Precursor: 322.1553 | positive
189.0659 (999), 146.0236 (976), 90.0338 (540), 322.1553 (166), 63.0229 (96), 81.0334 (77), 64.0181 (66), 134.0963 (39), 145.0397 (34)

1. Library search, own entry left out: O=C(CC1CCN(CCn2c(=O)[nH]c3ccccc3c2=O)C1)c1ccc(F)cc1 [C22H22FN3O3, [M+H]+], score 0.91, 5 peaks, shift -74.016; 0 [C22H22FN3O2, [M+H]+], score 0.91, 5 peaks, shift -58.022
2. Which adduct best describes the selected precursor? [M+H]+
3. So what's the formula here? C19H19N3O2
4. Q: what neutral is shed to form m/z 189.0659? C9H11N
5. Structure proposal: O=c1[nH]c2ccccc2c(=O)n1CCN1CCc2ccccc2C1
6. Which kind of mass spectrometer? Orbitrap ID-X, MSn scans merged into one pseudo-MS2
7. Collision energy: NCE 20/30/40/60 merged
